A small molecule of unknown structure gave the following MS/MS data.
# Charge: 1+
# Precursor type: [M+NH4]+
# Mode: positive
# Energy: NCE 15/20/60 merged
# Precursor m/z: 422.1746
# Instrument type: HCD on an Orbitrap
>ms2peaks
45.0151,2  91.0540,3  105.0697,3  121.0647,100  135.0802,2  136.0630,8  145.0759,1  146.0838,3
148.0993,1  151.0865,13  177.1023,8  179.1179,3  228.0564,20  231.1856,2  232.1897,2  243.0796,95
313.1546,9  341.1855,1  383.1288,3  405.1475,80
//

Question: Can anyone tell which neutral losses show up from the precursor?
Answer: H3N (ammonia from the adduct) to 405.1475
Question: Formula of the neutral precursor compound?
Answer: C20H24N2O5S
Question: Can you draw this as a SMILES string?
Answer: COc1ccc(CCC(=O)Nc2cc(N3CCCS3(=O)=O)ccc2OC)cc1
